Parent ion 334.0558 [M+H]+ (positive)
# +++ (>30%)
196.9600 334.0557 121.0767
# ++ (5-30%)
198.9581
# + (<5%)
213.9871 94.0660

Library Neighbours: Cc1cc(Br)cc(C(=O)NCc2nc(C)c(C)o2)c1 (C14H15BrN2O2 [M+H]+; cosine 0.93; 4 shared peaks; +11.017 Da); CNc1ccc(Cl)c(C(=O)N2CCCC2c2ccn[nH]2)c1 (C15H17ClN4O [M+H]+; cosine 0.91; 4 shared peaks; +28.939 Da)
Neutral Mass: 333.0477
Formula: C15H16BrN3O
Fragments: 213.9871 C8H9BrNO+, 196.9600 C8H6BrO+, 121.0767 C7H9N2+
Smiles: c1(C)ccc(C(=O)NC2CCc3[nH]ncc3C2)cc1Br
Instrument: Bruker timsTOF Pro 2
Collision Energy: 20 eV
Ccs: 180.0
